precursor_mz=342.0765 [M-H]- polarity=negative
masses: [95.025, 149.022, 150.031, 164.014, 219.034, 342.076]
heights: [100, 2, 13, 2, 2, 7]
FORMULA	C16H14ClN5O2
SMILES	CCc1c(NC(=O)c2ccc(=O)[nH]n2)cnn1-c1cccc(Cl)c1
INSTRUMENT	Bruker timsTOF Pro 2
COLLISION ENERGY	40 eV
CCS	190.3
